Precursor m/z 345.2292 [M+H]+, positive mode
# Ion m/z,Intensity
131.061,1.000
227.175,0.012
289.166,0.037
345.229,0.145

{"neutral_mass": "344.2212", "candidate_formulas": "C19H28N4O2 (+2.0 ppm), C17H33N2O3P (-2.8 ppm), C16H32ClF3N2 (+3.8 ppm), C13H30F2N4O4 (-4.6 ppm), C19H33FO2S (+9.9 ppm); 24 CHNOPSFCl formulas within 10 ppm", "formula": "C19H28N4O2", "smiles": "CC(C)(C)OC(=O)NCC1CCCN(Cc2cnc3ccccn23)C1", "instrument": "Bruker timsTOF Pro 2", "collision_energy": "20 eV", "ccs": "182.7"}
